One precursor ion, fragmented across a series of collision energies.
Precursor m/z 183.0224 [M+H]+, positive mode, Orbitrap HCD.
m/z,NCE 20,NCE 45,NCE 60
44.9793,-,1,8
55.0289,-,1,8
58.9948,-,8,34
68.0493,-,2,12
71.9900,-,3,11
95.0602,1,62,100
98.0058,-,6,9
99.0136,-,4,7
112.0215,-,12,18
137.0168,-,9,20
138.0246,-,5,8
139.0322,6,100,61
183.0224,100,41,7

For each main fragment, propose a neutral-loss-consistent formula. 139.0322 C6H7N2S+; 137.0168 C6H5N2S+. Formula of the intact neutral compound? C7H6N2O2S. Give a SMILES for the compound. c1cn2c(C(=O)O)c(C)nc2s1.
